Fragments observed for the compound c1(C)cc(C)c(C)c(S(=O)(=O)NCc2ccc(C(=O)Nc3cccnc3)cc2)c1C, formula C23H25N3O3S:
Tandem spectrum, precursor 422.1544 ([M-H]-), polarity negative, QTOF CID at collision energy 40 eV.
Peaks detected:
strong (>30%): 212.0752 [C10H14NO2S-] 422.1568 [C23H24N3O3S-] 224.0833 [C13H10N3O-]
medium (5-30%): 197.0699 222.0676 226.0998 [C13H12N3O-] 196.0641 [C12H8N2O-]
weak (<5%): 148.1138 119.0249 [C6H3N2O-] 170.0276 [C7H8NO2S-] 272.0505 133.1024 [C10H13-] 210.0796 [C13H10N2O-] 64.9709 [HO2S-] 78.9746 [HNO2S-]
Ion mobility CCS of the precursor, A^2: 195.9
